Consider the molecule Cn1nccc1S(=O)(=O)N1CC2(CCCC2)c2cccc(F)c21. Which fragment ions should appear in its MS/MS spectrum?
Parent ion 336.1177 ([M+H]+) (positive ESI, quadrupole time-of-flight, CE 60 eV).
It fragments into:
148.0563/1.000  161.0643/0.197  128.0500/0.155  124.0563/0.122  81.0453/0.109  175.0799/0.105  83.0611/0.097  162.0717/0.095  174.0720/0.092  115.0543/0.064  109.0450/0.058  77.0396/0.042  128.0623/0.035  101.0388/0.032  135.0488/0.025  142.0654/0.024
